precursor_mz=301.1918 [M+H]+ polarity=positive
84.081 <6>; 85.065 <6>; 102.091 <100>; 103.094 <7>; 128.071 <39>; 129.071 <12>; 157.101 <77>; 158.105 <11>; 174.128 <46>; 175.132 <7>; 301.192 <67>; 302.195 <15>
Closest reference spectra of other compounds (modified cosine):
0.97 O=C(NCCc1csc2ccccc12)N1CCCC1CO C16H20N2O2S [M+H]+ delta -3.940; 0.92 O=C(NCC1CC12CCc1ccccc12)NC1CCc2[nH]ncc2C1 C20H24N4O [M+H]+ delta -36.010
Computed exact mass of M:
300.1838
Give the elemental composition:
C18H24N2O2
Fragment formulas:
174.128 C12H16N+, 157.101 C12H13+, 128.071 C6H10NO2+, 102.091 C5H12NO+, 84.081 C5H10N+
Unsaturation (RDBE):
8
Write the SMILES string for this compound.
O=C(NCC1CC12CCc1ccccc12)N1CCCC1CO
Which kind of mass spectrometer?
Bruker timsTOF Pro 2
Which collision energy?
20 eV
CCS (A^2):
165.8
